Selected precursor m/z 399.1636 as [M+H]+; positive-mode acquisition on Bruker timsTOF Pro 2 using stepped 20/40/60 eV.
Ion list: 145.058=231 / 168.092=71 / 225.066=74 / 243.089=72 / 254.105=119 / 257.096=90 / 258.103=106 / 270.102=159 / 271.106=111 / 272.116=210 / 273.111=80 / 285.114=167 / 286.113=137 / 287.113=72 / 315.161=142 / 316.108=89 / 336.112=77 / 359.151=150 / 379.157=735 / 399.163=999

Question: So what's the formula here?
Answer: C21H20F2N4O2
Question: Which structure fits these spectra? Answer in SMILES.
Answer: CCN1CC(=Cc2cn(C)nc2C(F)F)c2nc3ccccc3c(C(=O)O)c2C1
